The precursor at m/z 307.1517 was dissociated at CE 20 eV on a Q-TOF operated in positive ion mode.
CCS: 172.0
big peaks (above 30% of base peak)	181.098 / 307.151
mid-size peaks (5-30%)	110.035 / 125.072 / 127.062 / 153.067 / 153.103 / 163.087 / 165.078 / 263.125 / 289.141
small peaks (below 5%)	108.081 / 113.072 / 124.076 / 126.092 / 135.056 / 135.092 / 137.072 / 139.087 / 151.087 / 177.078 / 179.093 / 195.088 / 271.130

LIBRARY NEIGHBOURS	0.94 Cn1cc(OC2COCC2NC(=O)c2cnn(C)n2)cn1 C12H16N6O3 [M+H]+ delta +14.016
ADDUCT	[M+H]+
FORMULA	C13H18N6O3
FRAGMENTS	289.141 C13H17N6O2+, 263.125 C11H15N6O2+, 181.098 C9H13N2O2+, 163.087 C9H11N2O+, 110.035 C4H4N3O+
SMILES	O(c1cnn(CC)c1)C1COCC1NC(=O)c1cnn(C)n1
